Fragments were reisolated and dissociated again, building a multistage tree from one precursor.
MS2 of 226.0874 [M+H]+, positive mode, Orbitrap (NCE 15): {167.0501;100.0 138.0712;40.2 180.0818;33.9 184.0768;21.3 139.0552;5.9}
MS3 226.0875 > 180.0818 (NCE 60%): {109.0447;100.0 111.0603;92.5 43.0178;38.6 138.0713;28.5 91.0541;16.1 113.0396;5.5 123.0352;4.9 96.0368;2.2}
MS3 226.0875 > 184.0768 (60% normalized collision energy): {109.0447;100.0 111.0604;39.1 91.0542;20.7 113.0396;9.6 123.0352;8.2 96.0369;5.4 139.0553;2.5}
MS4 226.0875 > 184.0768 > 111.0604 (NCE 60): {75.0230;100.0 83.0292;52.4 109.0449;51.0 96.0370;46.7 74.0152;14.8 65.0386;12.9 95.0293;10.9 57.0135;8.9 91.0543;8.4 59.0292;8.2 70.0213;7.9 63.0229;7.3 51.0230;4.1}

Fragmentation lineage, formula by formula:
C11H13FNO3+ -(CH2O2)-> C10H11FNO+
C11H13FNO3+ -(C2H2O)-> C9H11FNO2+ -(C2H3NO2)-> C7H8F+
{"formula": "C11H12FNO3", "smiles": "CC(=O)NC(C(=O)O)c1ccc(F)c(C)c1"}
